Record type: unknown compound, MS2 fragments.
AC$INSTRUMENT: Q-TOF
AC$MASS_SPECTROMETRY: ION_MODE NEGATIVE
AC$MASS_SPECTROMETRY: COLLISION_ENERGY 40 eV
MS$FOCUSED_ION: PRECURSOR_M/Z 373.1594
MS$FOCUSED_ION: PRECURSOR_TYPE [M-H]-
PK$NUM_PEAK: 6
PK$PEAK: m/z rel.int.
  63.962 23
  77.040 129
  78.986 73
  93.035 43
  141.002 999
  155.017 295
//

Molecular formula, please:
C20H26N2O3S
Q: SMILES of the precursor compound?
CCC(CS(=O)(=O)c1ccccc1)NC(=O)c1cccn1C1CCCC1
